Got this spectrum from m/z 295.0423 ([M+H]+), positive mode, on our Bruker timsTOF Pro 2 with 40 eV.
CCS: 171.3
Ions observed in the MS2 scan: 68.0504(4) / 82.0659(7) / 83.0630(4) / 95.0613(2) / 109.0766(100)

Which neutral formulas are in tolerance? C12H17Cl2O2P (+2.4 ppm), C12H11ClN4OS (+2.8 ppm), C9H9ClF2N4O3 (+6.5 ppm); 67 CHNOPSFCl formulas within 10 ppm. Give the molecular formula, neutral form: C12H11ClN4OS. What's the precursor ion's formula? C12H12ClN4OS+. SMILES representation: CC(c1cnn(C)c1)c1nc(-c2ccsc2Cl)no1.
